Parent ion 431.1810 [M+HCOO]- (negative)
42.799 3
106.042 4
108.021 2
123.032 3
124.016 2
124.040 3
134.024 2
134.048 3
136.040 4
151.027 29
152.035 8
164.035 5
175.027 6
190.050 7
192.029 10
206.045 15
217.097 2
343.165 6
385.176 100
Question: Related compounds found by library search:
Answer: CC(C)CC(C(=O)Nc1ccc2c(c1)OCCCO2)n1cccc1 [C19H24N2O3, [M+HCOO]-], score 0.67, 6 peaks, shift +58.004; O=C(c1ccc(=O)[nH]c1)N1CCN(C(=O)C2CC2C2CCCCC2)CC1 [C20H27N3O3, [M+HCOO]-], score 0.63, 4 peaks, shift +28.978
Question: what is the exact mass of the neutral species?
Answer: 386.1842
Question: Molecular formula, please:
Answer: C21H26N2O5
Question: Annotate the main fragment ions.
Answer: 385.176 C21H25N2O5-, 206.045 C10H8NO4-, 192.029 C9H6NO4-, 152.035 C7H6NO3-, 151.027 C7H5NO3-
Question: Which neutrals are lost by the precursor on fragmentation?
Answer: CH2O2 (formic acid from the adduct) to 385.176
Question: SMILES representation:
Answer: COc1ccc(CC(C)(C)NCC(O)c2cc(O)cc3c2OCC(=O)N3)cc1
Question: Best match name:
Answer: Olodaterol
Question: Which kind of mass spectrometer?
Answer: Orbitrap ID-X
Question: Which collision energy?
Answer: stepped or merged NCE 15/20/60
